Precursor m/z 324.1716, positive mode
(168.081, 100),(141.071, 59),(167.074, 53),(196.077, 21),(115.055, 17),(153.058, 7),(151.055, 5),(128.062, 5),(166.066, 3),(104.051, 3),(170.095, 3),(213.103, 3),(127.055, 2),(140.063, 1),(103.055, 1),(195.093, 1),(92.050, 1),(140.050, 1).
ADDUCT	[M+H]+
NEUTRAL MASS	323.1634
CANDIDATE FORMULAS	C19H21N3O2 (+2.9 ppm), C11H25N5O4S (+4.9 ppm), C15H27ClFNO3 (-6.3 ppm), C12H26FN5S2 (+9.2 ppm); 28 CHNOPSFCl formulas within 10 ppm
FORMULA	C19H21N3O2
GROUPS	amide; benzene ring; pyridine
SMILES	O=C(N)CC(NC(=O)c1ccc(-c2ccccc2)nc1C)C1CC1
NAME	3-cyclopropyl-3-[(2-methyl-6-phenylpyridin-3-yl)formamido]propanamide
INSTRUMENT	Bruker timsTOF Pro 2
COLLISION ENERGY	60 eV
CCS	183.0
